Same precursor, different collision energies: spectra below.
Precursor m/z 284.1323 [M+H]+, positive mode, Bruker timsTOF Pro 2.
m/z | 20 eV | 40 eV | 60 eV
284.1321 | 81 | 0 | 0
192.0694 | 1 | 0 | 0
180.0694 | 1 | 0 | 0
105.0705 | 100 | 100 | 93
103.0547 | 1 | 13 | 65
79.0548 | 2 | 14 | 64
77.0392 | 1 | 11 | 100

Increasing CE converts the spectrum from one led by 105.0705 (C8H9+) to one led by 77.0392 (C6H5+).
{"fragments": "105.0705 C8H9+, 103.0547 C8H7+, 79.0548 C6H7+, 77.0392 C6H5+", "formula": "C14H21NO3S", "smiles": "c1(CCN(CC)C2CS(=O)(=O)CC2O)ccccc1"}
